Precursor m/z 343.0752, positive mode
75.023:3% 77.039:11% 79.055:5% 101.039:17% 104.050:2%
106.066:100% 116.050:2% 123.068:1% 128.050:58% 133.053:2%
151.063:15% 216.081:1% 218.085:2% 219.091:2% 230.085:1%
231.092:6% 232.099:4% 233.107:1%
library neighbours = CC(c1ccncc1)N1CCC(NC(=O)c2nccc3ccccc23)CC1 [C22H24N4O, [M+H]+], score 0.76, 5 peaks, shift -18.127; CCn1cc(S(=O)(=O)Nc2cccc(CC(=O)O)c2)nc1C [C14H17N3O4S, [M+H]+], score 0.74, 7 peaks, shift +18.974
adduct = [M+H]+
neutral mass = 342.0674
formula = C17H14N2O4S
precursor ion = C17H15N2O4S+
fragments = 128.050 C9H6N+, 106.066 C7H8N+, 101.039 C8H5+
smiles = O=C(O)Cc1cccc(NS(=O)(=O)c2cccc3cccnc23)c1
name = 2-[3-(quinoline-8-sulfonamido)phenyl]acetic acid
instrument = Bruker timsTOF Pro 2
collision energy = 60 eV
ccs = 167.3
